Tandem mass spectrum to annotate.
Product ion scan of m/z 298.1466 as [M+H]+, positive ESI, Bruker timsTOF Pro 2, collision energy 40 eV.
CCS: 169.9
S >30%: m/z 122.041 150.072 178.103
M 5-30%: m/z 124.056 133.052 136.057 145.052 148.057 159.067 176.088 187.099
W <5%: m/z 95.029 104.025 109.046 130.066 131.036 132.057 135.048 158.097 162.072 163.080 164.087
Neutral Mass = 297.1390
Formula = C16H16FN5
Smiles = c1cccc(F)c1N1CCCC(Nc2cnc(C#N)cn2)C1
